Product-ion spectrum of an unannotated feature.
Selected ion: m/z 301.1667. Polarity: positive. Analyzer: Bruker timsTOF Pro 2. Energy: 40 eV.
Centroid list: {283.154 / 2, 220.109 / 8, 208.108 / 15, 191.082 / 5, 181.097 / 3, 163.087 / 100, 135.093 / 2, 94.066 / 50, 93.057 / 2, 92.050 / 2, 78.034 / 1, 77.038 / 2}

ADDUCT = [M+H]+
FORMULA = C16H20N4O2
SMILES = C1CN(c2ccnc(C(=O)NCCc3ccc[nH]3)c2)CCO1
NAME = 4-(morpholin-4-yl)-N-[2-(1H-pyrrol-2-yl)ethyl]pyridine-2-carboxamide
